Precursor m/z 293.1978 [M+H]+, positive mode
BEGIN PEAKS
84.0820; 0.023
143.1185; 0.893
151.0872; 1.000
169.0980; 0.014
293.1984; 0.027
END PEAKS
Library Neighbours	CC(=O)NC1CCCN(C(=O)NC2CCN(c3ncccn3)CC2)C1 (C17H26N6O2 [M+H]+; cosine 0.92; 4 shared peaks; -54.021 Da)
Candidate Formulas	C8H24N10S (-0.3 ppm), C15H24N4O2 (+2.0 ppm), C15H32OS2 (+3.6 ppm), C14H29ClN2O2 (-4.2 ppm); 10 CHNOPSFCl formulas within 10 ppm
Formula	C15H24N4O2
Precursor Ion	C15H25N4O2+
Rdbe	6
Smiles	C(=O)(c1c(C)n[nH]c1C(C)C)N1CCCC(NC(C)=O)C1
Instrument	Bruker timsTOF Pro 2
Collision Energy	20 eV
Ccs	168.4
